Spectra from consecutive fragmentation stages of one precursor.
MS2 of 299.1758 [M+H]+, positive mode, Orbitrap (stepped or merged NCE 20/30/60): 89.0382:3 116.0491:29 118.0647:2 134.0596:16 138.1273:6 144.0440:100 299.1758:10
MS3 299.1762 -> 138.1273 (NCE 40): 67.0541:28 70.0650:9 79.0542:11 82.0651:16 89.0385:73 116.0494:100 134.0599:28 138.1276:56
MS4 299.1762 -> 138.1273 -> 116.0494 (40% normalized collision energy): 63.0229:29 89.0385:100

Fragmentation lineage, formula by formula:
C18H23N2O2+ -(C9H7NO2)-> C9H16N+ -(CH10)-> C8H6N+
FORMULA	C18H22N2O2
NAME	N-({5-oxaspiro[3.5]nonan-8-yl}methyl)indolizine-2-carboxamide
SMILES	O=C(NCC1CCOC2(CCC2)C1)c1cc2ccccn2c1
